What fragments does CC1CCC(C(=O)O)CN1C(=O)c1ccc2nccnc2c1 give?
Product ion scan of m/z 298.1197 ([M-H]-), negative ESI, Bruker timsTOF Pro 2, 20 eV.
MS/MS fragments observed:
MAJOR, 30-100%: 254.131 [C15H16N3O-],298.120 [C16H16N3O3-]
MODERATE, 5-30%: 129.046 [C8H5N2-],199.075
Collision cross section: 177.8
